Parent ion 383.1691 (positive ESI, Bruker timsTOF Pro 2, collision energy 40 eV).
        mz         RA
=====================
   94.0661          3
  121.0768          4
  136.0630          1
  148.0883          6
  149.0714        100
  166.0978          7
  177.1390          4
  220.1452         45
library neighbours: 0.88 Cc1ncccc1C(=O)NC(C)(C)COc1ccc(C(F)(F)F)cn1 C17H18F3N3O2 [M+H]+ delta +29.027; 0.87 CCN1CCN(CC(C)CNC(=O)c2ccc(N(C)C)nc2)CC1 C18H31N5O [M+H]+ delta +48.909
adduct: [M+H]+
candidate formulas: C18H21F3N4O2 (+0.4 ppm), C14H31N4O2PS2 (-2.0 ppm), C16H26N6OS2 (+2.3 ppm), C15H31ClN4OS2 (-2.5 ppm), C10H26ClF3N8S (-6.2 ppm); 93 CHNOPSFCl formulas within 10 ppm
formula: C18H21F3N4O2
precursor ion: C18H22F3N4O2+
groups: amide, pyridine, trifluoromethyl
smiles: CN(C)c1ccc(C(=O)NC(C)(C)COc2ccc(C(F)(F)F)cn2)cn1
name: 6-(dimethylamino)-N-(2-methyl-1-{[5-(trifluoromethyl)pyridin-2-yl]oxy}propan-2-yl)pyridine-3-carboxamide
